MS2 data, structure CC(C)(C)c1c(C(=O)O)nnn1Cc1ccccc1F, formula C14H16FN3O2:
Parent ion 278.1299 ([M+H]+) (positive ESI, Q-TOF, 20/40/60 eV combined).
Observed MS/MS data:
# tall [above 30% of base peak]
109.0452 [C7H6F+]
# medium [5-30%]
83.0294, 260.1205 [C14H15FN3O+]
# short [below 5%]
192.1192
CCS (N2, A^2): 159.8
